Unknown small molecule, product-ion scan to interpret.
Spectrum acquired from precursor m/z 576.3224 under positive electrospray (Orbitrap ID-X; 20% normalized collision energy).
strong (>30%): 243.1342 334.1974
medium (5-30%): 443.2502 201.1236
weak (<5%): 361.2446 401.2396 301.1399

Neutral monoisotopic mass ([M+H]+): 576.3224 - 1.0073 = 575.3151 Da
129 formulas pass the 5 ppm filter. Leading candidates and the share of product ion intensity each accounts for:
C26H46FN5O6S -0.3 ppm, 100%
C27H39F2N9O3 +1.3 ppm, 100%
C25H45N5O10 -2.6 ppm, 100%
Candidate C25H45N5O10 preferred (-2.6 ppm, RDBE 6); candidates such as C27H39F2N9O3 achieve the same coverage only with more heteroatom kinds.
Peak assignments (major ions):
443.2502 C20H35N4O7+, loss of C5H11NO3
361.2446 C16H33N4O5+, loss of C9H13NO5
334.1974 C14H28N3O6+, loss of C11H18N2O4
243.1342 C11H19N2O4+, loss of C14H27N3O6
201.1236 C9H17N2O3+, loss of C16H29N3O7
Observed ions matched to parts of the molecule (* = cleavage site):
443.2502 *C(=O)CCC(=O)NCCCCCN(O)C(=O)CCC(=O)NCCCCCN(O)C(C)=O
361.2446 *NCCCCCN(O)C(=O)CCC(=O)NCCCCCN(O)C(C)=O
334.1974 *N(O)CCCCCNC(=O)CCC(=O)N(O)CCCCC(=O)O
243.1342 *C(=O)CCC(=O)NCCCCCN(O)C(C)=O
The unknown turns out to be MFO-1; its formula is C25H45N5O10 and its SMILES is CC(=O)N(O)CCCCCNC(=O)CCC(=O)N(O)CCCCCNC(=O)CCC(=O)N(O)CCCCC(=O)O.
Class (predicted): Fatty amides
